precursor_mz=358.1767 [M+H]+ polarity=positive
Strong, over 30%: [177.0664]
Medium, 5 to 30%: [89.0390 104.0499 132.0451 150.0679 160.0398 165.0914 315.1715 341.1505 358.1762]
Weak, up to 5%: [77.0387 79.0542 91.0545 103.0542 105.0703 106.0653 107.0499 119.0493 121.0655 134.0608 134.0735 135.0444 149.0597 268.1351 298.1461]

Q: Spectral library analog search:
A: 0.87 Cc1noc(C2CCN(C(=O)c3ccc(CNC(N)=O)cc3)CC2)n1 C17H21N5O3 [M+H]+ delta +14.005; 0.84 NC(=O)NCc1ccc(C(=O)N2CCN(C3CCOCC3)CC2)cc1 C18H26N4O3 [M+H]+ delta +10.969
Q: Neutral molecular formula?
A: C19H23N3O4
Q: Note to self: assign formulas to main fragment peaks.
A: 177.0664 C9H9N2O2+; 160.0398 C9H6NO2+; 132.0451 C8H6NO+
Q: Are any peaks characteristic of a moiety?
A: 121.0655 = methoxybenzyl; 77.0387 = phenyl
Q: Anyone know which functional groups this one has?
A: amide; methoxy; urea; benzene ring
Q: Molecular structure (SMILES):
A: COc1ccc(CCNC(=O)c2ccc(CNC(N)=O)cc2)cc1OC
Q: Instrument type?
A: Bruker timsTOF Pro 2
Q: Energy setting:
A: stepped 20/40/60 eV
Q: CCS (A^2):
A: 174.6
